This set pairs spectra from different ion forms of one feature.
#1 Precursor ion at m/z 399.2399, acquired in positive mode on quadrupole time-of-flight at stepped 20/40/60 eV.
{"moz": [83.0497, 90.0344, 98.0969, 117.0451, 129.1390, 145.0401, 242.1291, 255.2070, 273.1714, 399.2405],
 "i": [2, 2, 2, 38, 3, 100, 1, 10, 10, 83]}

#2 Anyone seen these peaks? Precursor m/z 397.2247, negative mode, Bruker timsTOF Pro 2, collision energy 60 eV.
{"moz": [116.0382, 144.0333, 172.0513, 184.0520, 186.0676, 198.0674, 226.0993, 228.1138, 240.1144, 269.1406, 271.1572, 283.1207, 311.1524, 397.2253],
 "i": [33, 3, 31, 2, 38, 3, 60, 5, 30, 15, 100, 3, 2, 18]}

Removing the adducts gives 398.2326 from 399.2399 as [M+H]+, 398.2320 from 397.2247 as [M-H]-.
1. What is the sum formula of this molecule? C22H30N4O3
2. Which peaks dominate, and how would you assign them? from the [M-H]- precursor, 271.1572 C15H19N4O-; 226.0993 C13H12N3O-; 186.0676 C10H8N3O-; 172.0513 C9H6N3O-; 116.0382 C7H4N2-
3. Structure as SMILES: CN(CC1CCCN(C(=O)c2cnc3cc[nH]c3c2)C1)C(=O)CCC1CCOC1
